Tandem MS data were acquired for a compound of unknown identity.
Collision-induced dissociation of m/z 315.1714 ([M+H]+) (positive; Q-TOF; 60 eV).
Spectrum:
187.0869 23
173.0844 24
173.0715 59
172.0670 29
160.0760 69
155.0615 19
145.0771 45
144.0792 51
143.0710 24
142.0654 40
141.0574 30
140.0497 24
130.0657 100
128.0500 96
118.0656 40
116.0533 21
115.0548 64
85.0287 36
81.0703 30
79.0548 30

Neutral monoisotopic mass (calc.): 314.1630
Give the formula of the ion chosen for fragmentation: C18H23N2O3+
Key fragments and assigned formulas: 173.0715 C10H9N2O+; 160.0760 C10H10NO+; 145.0771 C9H9N2+; 142.0654 C10H8N+; 130.0657 C9H8N+; 128.0500 C9H6N+; 118.0656 C8H8N+; 85.0287 C4H5O2+
m/z 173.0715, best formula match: C10H9N2O+
Product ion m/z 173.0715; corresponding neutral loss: C8H14O2
Composition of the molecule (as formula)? C18H22N2O3
What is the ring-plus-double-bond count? 9
Detected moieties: amide, methoxy, benzene ring, pyridine
Structure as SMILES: COc1cc(CNC(=O)CCC2CCCO2)c2ccccc2n1
